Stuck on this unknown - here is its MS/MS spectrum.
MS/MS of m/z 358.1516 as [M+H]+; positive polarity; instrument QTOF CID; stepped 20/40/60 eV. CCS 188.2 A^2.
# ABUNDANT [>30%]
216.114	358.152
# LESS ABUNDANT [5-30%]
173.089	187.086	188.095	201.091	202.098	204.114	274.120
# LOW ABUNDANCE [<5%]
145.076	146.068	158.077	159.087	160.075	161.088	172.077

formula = C17H19N5O4
groups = amide; methoxy; benzene ring; pyrazole
smiles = COc1cccc(-c2cc(NC(=O)COCc3nc(C)no3)n(C)n2)c1
